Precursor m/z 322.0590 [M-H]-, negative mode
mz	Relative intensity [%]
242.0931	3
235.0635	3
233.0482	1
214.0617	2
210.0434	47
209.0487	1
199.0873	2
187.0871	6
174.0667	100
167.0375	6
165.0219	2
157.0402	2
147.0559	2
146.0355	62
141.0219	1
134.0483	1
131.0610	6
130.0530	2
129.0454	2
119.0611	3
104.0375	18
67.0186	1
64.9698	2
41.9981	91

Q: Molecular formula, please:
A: C14H14ClN3O4
Q: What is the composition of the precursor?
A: C14H13ClN3O4-
Q: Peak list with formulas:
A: 210.0434 C9H9ClN3O-; 187.0871 C11H11N2O-; 174.0667 C9H8N3O-; 167.0375 C8H8ClN2-; 146.0355 C7H4N3O-; 131.0610 C8H7N2-; 104.0375 C6H4N2-; 41.9981 CNO-
Q: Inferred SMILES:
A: O=C1NCCN1c1cc(NC(=O)C2(C(=O)O)CC2)ccc1Cl
Q: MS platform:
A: Orbitrap ID-X
Q: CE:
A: 60% (normalized)
